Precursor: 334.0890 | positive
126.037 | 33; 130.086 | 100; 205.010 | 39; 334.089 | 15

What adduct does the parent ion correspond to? [M+H]+. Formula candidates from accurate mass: C12H19N3O4S2 (+0.1 ppm), C17H13F2NO4 (+1.4 ppm), C14H18Cl2FN3O (+1.9 ppm); 35 CHNOPSFCl formulas within 5 ppm. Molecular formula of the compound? C12H19N3O4S2. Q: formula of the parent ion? C12H20N3O4S2+. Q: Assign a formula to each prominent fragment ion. 205.010 C6H9N2O2S2+, 130.086 C6H12NO2+, 126.037 C6H8NS+. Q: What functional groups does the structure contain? carboxylic acid, sulfonamide, piperidine, thiazole. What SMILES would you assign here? Cc1csc(C(C)NS(=O)(=O)N2CCCC(C(=O)O)C2)n1. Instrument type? Orbitrap ID-X. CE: 15% (normalized).
